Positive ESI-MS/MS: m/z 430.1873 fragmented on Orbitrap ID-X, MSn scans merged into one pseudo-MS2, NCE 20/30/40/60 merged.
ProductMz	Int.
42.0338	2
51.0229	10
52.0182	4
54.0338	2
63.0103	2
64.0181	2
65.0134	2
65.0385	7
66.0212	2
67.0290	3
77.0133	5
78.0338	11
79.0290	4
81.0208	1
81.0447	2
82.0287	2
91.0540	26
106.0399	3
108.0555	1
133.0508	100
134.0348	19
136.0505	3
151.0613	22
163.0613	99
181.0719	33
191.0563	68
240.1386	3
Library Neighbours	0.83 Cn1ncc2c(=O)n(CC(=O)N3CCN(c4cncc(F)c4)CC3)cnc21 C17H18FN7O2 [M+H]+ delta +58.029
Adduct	[M+H-H2O]+
Neutral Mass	447.1907
Formula	C24H25N5O4
Precursor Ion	C24H24N5O3+
Fragments	191.0563 C8H7N4O2+; 163.0613 C7H7N4O+; 151.0613 C6H7N4O+; 133.0508 C6H5N4+; 91.0540 C7H7+
Diagnostic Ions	91.0540 = benzyl/tropylium
Smiles	COc1cccc(C(O)CN(Cc2ccccc2)C(=O)Cn2cnc3c(cnn3C)c2=O)c1
